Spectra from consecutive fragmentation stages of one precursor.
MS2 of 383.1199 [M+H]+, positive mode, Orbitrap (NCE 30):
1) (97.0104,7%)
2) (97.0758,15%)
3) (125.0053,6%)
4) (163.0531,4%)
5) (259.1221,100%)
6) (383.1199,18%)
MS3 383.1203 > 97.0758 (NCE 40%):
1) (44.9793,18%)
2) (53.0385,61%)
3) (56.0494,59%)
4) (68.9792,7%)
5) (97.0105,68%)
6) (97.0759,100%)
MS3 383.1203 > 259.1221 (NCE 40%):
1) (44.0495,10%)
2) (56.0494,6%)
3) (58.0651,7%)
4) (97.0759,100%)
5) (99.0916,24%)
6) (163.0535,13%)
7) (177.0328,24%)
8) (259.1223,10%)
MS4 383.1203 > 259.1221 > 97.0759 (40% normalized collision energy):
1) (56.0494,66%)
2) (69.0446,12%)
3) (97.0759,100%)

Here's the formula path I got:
C16H23N4O3S2+ -(C11H14N2O3S2)-> C5H9N2+
C16H23N4O3S2+ -(C6H4OS)-> C10H19N4O2S+ -(C5H10N2O2S)-> C5H9N2+
- Which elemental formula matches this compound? C16H22N4O3S2
- Suggested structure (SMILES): Cc1nc(S(=O)(=O)N2CCCN(C(=O)Cc3cccs3)CC2)cn1C
